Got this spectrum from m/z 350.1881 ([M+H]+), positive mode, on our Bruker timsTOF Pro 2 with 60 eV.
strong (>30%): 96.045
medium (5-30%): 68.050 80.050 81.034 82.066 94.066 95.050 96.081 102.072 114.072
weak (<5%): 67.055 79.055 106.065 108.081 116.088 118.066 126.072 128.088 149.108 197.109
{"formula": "C18H24FN3O3", "groups": "amide; tertiary amine; pyrrolidine; furan", "smiles": "Cc1cc(CN2CC(F)CC2CN(C)C(=O)CCc2ccoc2)on1"}
